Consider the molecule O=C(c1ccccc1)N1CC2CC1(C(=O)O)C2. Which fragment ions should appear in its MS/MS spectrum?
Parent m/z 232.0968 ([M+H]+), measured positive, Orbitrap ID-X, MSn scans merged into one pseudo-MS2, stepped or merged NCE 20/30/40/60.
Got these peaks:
>30%: m/z 214.0865 [C13H12NO2+],105.0335 [C7H5O+],95.0491 [C6H7O+],77.0386 [C6H5+],51.0229 [C4H3+]
5-30%: m/z 232.0973 [C13H14NO3+],145.0647 [C10H9O+],115.0542
<5%: m/z 91.0542,53.0385 [C4H5+],50.0151 [C4H2+],41.0386 [C3H5+]
